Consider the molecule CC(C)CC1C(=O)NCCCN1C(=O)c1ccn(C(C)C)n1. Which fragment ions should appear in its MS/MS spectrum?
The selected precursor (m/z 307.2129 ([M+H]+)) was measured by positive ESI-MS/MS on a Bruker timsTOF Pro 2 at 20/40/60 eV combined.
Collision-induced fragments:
m/z 88.0394[2] 94.0403[10](C4H4N3+) 95.0243[60](C4H3N2O+) 100.1125[2](C6H14N+) 126.1283[7](C8H16N+) 136.0875[11](C7H10N3+) 137.0716[94](C7H9N2O+) 152.0823[2](C7H10N3O+) 166.0979[6](C8H12N3O+) 172.1338[3] 180.1138[4](C9H14N3O+) 194.1296[73](C10H16N3O+) 279.2185[100](C15H27N4O+) 307.2133[71](C16H27N4O2+).
